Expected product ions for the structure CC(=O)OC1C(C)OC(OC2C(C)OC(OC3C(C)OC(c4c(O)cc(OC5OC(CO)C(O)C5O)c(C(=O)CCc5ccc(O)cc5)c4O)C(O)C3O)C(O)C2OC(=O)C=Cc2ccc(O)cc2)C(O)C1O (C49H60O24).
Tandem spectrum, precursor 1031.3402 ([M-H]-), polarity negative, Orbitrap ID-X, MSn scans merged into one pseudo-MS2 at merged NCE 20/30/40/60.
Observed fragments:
| m/z | rel. int. | ion |
|---|---|---|
| 339.085 | 100 |  |
| 233.045 | 56 |  |
| 221.045 | 11 |  |
| 205.050 | 15 | C11H9O4- |
| 204.042 | 8 | C11H8O4- |
| 191.034 | 12 |  |
| 189.055 | 12 | C11H9O3- |
| 179.035 | 13 | C9H7O4- |
| 149.024 | 9 |  |
| 119.050 | 15 | C8H7O- |
| 93.034 | 8 | C6H5O- |
| 83.014 | 8 | C4H3O2- |
